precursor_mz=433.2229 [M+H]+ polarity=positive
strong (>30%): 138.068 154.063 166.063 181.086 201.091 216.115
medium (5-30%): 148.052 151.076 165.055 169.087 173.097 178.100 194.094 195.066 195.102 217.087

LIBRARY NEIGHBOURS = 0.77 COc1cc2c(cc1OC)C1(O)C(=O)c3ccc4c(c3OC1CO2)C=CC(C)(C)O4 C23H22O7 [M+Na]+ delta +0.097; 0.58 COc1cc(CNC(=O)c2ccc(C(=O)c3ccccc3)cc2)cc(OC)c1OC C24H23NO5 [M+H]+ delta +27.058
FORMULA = C24H32O7
CLASS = Furanoid lignans / Tetrahydrofuran lignans
NP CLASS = Shikimates and Phenylpropanoids / Lignans / Furanoid lignans
GROUPS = methoxy, benzene ring
NAME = (2R,3R,4R,5R)-3,4-dimethyl-2,5-bis(3,4,5-trimethoxyphenyl)oxolane
SMILES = C1(C)C(c2cc(OC)c(OC)c(OC)c2)OC(c2cc(OC)c(OC)c(OC)c2)C1C
REPORTED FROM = Virola surinamensis, Piper solmsianum and 2 more
INSTRUMENT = Orbitrap ID-X
COLLISION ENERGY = 60% (normalized)
